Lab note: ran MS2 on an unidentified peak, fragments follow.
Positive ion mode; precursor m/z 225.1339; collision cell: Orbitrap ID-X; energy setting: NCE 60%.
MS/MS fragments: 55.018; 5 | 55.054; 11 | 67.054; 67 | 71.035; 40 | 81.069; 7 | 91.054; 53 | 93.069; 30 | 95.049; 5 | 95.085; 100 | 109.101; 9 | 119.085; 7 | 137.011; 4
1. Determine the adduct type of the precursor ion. [M+H]+
2. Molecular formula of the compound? C10H16N4O2
3. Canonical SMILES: O=C(O)CC1(Cn2cnnn2)CCCCC1
